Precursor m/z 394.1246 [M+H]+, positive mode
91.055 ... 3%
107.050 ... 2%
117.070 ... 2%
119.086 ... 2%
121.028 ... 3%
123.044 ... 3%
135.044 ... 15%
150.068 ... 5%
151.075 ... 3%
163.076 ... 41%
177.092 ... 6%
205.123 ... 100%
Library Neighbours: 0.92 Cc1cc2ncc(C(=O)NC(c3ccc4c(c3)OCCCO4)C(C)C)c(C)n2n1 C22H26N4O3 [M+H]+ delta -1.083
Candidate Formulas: C18H23N3O3S2 (-1.9 ppm), C15H25Cl2N5OS (+4.2 ppm), C11H21ClN9O3P (-5.2 ppm), C16H28NO4PS2 (-6.1 ppm), C21H14F3N5 (-7.1 ppm); 144 CHNOPSFCl formulas within 10 ppm
Formula: C18H23N3O3S2
Precursor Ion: C18H24N3O3S2+
Smiles: Cc1nnc(SCC(=O)NC(c2ccc3c(c2)OCCCO3)C(C)C)s1
Instrument: Bruker timsTOF Pro 2
Collision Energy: 20/40/60 eV combined
Ccs: 276.2
